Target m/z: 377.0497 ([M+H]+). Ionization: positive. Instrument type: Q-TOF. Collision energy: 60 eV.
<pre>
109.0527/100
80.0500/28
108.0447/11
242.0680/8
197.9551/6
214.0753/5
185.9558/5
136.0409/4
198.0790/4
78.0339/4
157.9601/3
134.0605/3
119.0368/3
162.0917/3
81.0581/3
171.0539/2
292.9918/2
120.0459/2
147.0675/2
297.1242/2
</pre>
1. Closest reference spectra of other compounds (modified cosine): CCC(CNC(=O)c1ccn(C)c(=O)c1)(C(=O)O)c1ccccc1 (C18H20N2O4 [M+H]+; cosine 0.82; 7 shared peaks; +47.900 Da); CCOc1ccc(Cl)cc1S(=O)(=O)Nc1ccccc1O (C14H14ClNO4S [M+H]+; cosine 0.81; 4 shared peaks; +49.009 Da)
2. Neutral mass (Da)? 376.0423
3. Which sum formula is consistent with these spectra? C17H17BrN2O3
4. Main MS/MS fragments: 242.0680 C13H10N2O3+, 214.0753 C12H10N2O2+, 197.9551 C7H5BrNO+, 185.9558 C6H5BrNO+, 136.0409 C7H6NO2+, 109.0527 C6H7NO+, 108.0447 C6H6NO+, 80.0500 C5H6N+
5. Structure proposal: c1(C(=O)N2CC(C)(C)Oc3cc(Br)ccc32)ccn(C)c(=O)c1
